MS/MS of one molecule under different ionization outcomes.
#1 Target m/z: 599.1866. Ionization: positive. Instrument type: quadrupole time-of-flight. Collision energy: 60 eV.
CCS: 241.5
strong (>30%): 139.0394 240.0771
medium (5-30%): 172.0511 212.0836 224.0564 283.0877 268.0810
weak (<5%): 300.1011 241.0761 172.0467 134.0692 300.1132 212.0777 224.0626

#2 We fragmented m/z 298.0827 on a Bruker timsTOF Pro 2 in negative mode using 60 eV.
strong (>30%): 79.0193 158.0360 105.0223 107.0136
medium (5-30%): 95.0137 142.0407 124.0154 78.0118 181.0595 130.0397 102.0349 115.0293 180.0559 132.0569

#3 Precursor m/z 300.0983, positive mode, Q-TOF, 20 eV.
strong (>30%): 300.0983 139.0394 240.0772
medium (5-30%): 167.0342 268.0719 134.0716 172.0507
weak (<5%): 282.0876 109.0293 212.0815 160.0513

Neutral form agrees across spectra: 299.0897 from 599.1866 as [2M+H]+, 299.0900 from 298.0827 as [M-H]-, 299.0910 from 300.0983 as [M+H]+.
formula: C15H13N3O4
fragments: from the [2M+H]+ precursor, 240.0771 C13H10N3O2+; 212.0836 C12H10N3O+; 139.0394 C7H7O3+
smiles: COC(=O)Cc1occc1C(=O)Nc1ccc2[nH]ncc2c1
